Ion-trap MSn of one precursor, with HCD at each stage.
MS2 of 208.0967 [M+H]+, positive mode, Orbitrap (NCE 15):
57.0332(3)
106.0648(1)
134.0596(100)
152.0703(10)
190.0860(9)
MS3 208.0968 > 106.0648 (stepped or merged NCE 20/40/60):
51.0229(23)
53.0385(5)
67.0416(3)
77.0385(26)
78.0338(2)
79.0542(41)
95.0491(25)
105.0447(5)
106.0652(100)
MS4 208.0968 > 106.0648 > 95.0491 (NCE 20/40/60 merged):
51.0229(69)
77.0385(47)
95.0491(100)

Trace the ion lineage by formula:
C11H14NO3+ -(C4H6O3)-> C7H8N+
Formula	C11H13NO3
Smiles	CCC(=O)Nc1c(C)cccc1C(=O)O
